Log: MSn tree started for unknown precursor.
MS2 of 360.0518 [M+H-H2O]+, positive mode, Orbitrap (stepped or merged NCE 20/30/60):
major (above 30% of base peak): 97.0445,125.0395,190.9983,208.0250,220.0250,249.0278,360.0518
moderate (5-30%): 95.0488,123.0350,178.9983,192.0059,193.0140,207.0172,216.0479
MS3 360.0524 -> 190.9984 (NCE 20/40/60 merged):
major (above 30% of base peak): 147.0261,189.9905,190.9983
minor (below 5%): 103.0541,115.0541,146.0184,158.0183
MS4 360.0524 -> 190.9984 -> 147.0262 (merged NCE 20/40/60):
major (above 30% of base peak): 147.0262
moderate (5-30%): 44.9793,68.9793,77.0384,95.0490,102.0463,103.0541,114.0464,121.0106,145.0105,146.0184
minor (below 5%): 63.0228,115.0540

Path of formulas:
C18H15FNO2S2+ -(C8H8FNO2)-> C10H7S2+ -(CS)-> C9H7S+
What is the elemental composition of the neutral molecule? C18H16FNO3S2. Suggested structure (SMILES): O=C(COc1ccccc1F)NCC(O)c1ccc(-c2cccs2)s1.
